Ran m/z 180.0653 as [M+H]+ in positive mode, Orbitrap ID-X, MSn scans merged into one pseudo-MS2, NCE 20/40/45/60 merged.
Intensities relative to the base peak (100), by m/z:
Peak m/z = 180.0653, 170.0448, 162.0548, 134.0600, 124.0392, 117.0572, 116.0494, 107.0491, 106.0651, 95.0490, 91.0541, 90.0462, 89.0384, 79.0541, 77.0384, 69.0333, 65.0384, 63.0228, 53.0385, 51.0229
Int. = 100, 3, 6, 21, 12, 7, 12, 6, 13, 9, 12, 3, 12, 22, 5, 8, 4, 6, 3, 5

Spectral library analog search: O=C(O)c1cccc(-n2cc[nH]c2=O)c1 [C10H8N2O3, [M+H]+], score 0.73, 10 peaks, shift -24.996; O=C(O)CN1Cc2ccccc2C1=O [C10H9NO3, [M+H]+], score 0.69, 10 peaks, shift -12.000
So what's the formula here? C9H9NO3
Top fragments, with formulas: 134.0600 C8H8NO+, 124.0392 C6H6NO2+, 117.0572 C8H7N+, 116.0494 C8H6N+, 106.0651 C7H8N+
What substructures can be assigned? carboxylic acid, pyridine
Please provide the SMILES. O=C(O)c1cc(C2CC2)[nH]c(=O)c1
